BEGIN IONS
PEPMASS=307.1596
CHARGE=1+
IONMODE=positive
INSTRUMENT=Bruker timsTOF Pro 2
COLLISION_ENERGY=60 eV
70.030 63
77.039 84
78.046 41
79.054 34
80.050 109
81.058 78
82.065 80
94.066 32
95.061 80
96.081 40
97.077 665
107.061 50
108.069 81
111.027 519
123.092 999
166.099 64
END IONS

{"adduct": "[M+H]+", "formula": "C15H22N4OS", "smiles": "Cc1ccc(CN(C)C(=O)NC(C)c2cnn(C)c2C)s1", "name": "1-[1-(1,5-dimethyl-1H-pyrazol-4-yl)ethyl]-3-methyl-3-[(5-methylthiophen-2-yl)methyl]urea"}
